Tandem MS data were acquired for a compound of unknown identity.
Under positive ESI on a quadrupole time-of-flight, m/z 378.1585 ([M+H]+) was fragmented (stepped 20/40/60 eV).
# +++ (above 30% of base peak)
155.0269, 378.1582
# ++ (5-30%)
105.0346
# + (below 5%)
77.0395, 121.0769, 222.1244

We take [M+H]+, so the intact neutral weighs 378.1585 - 1.0073 = 377.1512 Da.
Of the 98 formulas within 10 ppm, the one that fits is C19H24ClN3O3 (+1.6 ppm, RDBE 9).
Taking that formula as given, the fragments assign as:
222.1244 C11H16N3O2+, loss of C8H9ClO
155.0269 C8H8ClO+, loss of C11H17N3O2
105.0346 C7H5O+, loss of C12H20ClN3O2
77.0395 C6H5+, loss of C13H20ClN3O3; phenyl
Explained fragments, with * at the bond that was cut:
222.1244 *N(C)C(=O)c1c2c(nn1C)C(C)OC(C)C2
155.0269 *Cc1ccc(OC)c(Cl)c1
105.0346 *c1ccc(OC)c(*)c1
Everything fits c1(C(=O)N(C)Cc2ccc(OC)c(Cl)c2)c2c(nn1C)C(C)OC(C)C2, a C19H24ClN3O3 molecule.
